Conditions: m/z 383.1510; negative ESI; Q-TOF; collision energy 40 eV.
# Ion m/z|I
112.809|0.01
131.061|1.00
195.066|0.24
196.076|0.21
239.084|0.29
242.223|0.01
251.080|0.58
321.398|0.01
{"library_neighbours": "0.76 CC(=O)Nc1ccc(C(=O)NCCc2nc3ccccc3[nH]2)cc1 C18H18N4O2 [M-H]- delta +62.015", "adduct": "[M-H]-", "formula": "C23H20N4O2", "smiles": "O=C(NCCc1nc2ccccc2[nH]1)c1ccc(NC(=O)c2ccccc2)cc1"}
